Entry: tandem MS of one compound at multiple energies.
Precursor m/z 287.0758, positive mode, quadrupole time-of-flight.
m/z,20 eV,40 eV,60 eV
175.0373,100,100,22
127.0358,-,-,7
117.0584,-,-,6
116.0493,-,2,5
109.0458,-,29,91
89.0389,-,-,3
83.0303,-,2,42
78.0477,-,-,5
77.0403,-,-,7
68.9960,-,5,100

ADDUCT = [M+H]+
FRAGMENTS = 175.0373 C8H6F3O+
FORMULA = C11H9F3N4O2
NAME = N-{[4-(trifluoromethoxy)phenyl]methyl}-1H-1,2,3-triazole-4-carboxamide
SMILES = O=C(NCc1ccc(OC(F)(F)F)cc1)c1cn[nH]n1
